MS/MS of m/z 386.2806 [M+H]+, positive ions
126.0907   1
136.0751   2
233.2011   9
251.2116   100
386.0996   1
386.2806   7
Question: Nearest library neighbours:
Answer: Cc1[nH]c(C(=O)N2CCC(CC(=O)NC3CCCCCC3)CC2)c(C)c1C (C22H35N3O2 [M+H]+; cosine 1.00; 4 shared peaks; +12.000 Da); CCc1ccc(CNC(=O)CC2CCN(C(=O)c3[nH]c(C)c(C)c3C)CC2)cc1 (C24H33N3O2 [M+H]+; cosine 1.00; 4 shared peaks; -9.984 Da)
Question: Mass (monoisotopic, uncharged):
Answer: 385.2729
Question: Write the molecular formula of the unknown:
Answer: C23H35N3O2
Question: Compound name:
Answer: N-[2-(CYCLOHEX-1-EN-1-YL)ETHYL]-2-[1-(3,4,5-TRIMETHYL-1H-PYRROLE-2-CARBONYL)PIPERIDIN-4-YL]ACETAMIDE
Question: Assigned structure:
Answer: Cc1[nH]c(C(=O)N2CCC(CC(=O)NCCC3=CCCCC3)CC2)c(C)c1C
Question: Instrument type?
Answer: Orbitrap ID-X
Question: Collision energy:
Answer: NCE 15
